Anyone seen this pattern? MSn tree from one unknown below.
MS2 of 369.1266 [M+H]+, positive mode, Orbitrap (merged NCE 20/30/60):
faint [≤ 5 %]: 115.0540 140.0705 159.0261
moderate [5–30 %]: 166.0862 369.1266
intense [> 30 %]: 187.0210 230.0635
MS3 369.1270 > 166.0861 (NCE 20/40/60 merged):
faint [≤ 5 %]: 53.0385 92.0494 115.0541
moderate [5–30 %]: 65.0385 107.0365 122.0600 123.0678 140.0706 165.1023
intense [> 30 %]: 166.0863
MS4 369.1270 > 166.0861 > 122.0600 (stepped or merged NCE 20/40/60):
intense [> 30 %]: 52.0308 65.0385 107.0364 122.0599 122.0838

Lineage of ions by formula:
C20H21N2O3S+ -(C11H9NOS)-> C9H12NO2+ -(C2H4O)-> C7H8NO+
{"formula": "C20H20N2O3S", "smiles": "COc1cc(C)n(CCNC(=O)c2ccc(-c3ccsc3)cc2)c(=O)c1"}
